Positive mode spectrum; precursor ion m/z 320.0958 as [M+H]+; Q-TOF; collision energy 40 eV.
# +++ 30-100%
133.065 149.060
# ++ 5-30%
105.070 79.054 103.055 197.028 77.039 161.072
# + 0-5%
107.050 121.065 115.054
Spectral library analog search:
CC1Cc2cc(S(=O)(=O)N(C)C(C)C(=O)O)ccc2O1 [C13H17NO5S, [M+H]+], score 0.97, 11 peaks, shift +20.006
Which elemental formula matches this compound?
C16H17NO4S
MS2 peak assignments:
197.028 C9H9O3S+, 105.070 C8H9+, 103.055 C8H7+, 79.054 C6H7+, 77.039 C6H5+
Proposed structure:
CC(NS(=O)(=O)c1ccc2c(c1)OCCO2)c1ccccc1
Library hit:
N-(1-phenylethyl)-2,3-dihydro-1,4-benzodioxine-6-sulfonamide
